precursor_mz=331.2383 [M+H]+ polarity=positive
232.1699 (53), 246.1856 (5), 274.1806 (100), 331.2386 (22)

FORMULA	C20H30N2O2
PRECURSOR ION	C20H31N2O2+
FRAGMENTS	274.1806 C17H24NO2+; 246.1856 C16H24NO+; 232.1699 C15H22NO+
SMILES	O=C(CC12CC3CC(C1)CC(CC(=O)NC1CC1)(C3)C2)NC1CC1
INSTRUMENT	Bruker timsTOF Pro 2
COLLISION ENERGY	20 eV
CCS	182.0
